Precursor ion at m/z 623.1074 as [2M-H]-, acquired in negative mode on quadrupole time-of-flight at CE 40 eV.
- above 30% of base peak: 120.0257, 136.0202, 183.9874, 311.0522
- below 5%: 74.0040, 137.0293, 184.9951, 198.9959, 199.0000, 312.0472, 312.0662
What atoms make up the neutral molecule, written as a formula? C13H13FN2O4S. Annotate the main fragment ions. 183.9874 C7H3FNO2S-; 120.0257 C7H3FN-. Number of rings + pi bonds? 8. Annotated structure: Fc1cccc(S(=O)(=O)N2CCCC2(C)C(=O)O)c1C#N.
